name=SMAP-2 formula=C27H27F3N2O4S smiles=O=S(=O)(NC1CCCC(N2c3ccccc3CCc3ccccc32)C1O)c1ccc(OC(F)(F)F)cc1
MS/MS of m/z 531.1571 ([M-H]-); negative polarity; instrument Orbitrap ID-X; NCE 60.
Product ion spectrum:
(194.0969, 1000)
(84.9903, 523)
(239.9941, 461)
(224.9831, 399)
(177.0162, 90)
(141.0011, 71)
(176.0325, 44)
